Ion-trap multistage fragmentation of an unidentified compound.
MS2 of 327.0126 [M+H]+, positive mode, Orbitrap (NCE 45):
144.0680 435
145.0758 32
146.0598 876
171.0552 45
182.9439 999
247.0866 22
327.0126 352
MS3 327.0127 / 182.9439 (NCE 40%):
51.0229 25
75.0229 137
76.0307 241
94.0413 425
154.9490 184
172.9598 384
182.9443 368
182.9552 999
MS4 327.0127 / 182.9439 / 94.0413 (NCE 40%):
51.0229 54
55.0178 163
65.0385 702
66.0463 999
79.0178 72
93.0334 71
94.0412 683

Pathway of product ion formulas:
C16H12BrN2O+, minus C9H8N2 gives C7H4BrO+
1. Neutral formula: C16H11BrN2O
2. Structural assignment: O=C(Nc1cccc2ncccc12)c1ccccc1Br
3. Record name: 2-bromo-N-quinolin-5-ylbenzamide
